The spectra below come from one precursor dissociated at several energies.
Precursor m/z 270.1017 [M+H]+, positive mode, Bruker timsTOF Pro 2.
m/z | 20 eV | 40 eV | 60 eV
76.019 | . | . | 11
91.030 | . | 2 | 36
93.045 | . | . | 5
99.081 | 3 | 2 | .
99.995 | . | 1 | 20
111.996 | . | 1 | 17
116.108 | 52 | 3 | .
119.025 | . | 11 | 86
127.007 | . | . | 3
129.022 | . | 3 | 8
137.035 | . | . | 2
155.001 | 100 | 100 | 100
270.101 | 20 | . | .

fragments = 155.001 C6H4ClN2O+, 119.025 C6H3N2O+, 116.108 C6H14NO+, 111.996 C5H3ClN+, 91.030 C5H3N2+, 76.019 C5H2N+
formula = C12H16ClN3O2
name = N-(5-chloropyridin-3-yl)-2-(hydroxymethyl)-2-methylpyrrolidine-1-carboxamide
smiles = CC1(CO)CCCN1C(=O)Nc1cncc(Cl)c1
